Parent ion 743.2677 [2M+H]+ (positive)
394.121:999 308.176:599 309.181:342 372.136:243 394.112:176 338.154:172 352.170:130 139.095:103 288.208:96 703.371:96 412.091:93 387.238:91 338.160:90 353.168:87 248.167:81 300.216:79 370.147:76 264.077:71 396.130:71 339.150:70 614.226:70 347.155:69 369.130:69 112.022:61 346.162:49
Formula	C19H21N3O3S
Fragments	112.022 C5H6NS+
Smiles	O=c1[nH]c2ccccc2n1C1CCN(S(=O)(=O)Cc2ccccc2)CC1
Instrument	Bruker timsTOF Pro 2
Collision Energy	40 eV
Ccs	262.4
